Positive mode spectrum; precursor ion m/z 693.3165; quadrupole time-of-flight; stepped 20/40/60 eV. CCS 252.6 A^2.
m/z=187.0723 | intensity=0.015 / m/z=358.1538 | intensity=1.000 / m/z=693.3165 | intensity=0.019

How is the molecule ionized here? [2M+Na]+. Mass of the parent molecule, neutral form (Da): 335.1634. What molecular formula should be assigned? C20H21N3O2. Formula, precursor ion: C40H42N6NaO4+. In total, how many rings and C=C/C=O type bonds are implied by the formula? 12.
